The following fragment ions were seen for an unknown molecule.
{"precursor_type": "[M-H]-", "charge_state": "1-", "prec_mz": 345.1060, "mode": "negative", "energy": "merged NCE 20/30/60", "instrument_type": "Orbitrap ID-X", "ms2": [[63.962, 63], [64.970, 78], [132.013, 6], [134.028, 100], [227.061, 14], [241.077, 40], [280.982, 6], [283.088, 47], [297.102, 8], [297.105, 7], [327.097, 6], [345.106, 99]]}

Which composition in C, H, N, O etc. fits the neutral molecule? C13H22N4O3S2. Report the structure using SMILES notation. CSCC(C)(O)CNc1ccc(S(=O)(=O)NCC2CC2)nn1.
